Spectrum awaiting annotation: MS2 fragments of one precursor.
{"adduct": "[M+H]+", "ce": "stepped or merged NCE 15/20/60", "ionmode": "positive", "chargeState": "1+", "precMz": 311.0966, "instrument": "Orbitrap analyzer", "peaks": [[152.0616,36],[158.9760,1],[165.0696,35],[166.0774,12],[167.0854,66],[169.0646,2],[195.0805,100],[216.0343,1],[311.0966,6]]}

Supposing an [M+H]+ ion, M works out to 311.0966 - 1.0073 = 310.0893 Da.
Taking C16H14N4OS from the 29 candidates at 5 ppm (+1.6 ppm error, RDBE 12).
Fragment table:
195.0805 C14H11O+, loss of C2H4N4S
167.0854 C13H11+, loss of C3H4N4OS
166.0774 C13H10+, loss of C3H5N4OS
165.0696 C13H9+, loss of C3H6N4OS
Record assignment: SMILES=Cn1nnnc1SC(C(=O)c1ccccc1)c1ccccc1; formula=C16H14N4OS
